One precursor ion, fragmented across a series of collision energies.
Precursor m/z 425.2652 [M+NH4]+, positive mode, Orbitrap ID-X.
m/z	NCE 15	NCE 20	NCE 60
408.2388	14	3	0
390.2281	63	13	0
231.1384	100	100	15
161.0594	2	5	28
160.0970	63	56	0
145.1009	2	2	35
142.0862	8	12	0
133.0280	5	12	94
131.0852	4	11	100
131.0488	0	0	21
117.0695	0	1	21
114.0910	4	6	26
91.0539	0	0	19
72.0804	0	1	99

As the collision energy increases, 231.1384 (C15H19O2+) gives way to 131.0852 (C10H11+) as the dominant ion.
Product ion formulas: 408.2388 C22H34NO6+; 390.2281 C22H32NO5+; 231.1384 C15H19O2+; 161.0594 C10H9O2+; 160.0970 C7H14NO3+; 145.1009 C11H13+; 142.0862 C7H12NO2+; 133.0280 C8H5O2+. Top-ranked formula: C22H33NO6. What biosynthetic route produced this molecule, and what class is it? Terpenoids / Sesquiterpenoids / Drimane sesquiterpenoids. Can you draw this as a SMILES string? CC(=O)NC(C(=O)OC1CCC(C)(C)C2CC=C3C(=O)OCC3(O)C12C)C(C)C. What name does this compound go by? Berkedrimane B. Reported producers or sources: Penicillium solitum.
